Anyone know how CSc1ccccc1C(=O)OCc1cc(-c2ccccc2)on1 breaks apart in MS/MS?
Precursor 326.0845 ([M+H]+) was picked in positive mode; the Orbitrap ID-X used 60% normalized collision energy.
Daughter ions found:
151.0211; 1.00 <C8H7OS+>
123.0260; 0.27 <C7H7S+>
79.0538; 0.06 <C6H7+>
44.9791; 0.81 <CHS+>
